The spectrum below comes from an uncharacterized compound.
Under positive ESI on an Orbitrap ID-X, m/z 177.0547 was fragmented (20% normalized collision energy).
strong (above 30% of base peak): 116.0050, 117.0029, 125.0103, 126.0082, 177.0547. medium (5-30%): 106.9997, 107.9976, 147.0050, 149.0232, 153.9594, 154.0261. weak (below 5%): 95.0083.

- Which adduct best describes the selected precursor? [M+H-H2O]+
- Neutral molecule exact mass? 194.0579
- Product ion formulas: 149.0232 C8H5O3+
- Which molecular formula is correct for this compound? C10H10O4
- Number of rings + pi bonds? 6
- What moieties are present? carboxylic acid; benzene ring
- Assigned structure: O=C(O)c1cccc2c1OCCCO2
